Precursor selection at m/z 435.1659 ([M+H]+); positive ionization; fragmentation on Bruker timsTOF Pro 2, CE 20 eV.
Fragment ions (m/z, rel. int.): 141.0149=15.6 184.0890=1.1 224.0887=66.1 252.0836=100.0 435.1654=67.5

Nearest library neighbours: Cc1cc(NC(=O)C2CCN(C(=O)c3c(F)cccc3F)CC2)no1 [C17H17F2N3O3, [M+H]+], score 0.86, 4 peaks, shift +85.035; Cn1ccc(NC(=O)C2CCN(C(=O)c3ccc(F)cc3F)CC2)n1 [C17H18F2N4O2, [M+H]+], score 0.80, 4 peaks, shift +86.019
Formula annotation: C23H25ClF2N2O2
Hydrogen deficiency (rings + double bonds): 11
What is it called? N-(3-chloro-2,6-diethylphenyl)-1-(2,4-difluorobenzoyl)piperidine-4-carboxamide
Candidate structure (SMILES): CCc1ccc(Cl)c(CC)c1NC(=O)C1CCN(C(=O)c2ccc(F)cc2F)CC1
